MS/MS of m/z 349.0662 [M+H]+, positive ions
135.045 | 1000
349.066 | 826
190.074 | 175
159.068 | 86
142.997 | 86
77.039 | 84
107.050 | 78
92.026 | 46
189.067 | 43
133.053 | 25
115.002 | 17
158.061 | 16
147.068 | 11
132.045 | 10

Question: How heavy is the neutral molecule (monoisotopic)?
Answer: 348.0580
Question: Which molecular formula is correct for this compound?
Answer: C16H13FN2O4S
Question: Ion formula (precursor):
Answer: C16H14FN2O4S+
Question: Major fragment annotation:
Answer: 142.997 C6H4FOS+, 107.050 C7H7O+, 92.026 C6H4O+, 77.039 C6H5+
Question: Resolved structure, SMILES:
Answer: COc1ccc(-c2nc(CS(=O)(=O)c3ccc(F)cc3)no2)cc1
Question: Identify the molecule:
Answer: 3-[(4-fluorobenzenesulfonyl)methyl]-5-(4-methoxyphenyl)-1,2,4-oxadiazole
Question: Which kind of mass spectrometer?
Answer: Bruker timsTOF Pro 2
Question: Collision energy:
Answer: 20/40/60 eV combined
Question: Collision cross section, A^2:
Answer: 177.2
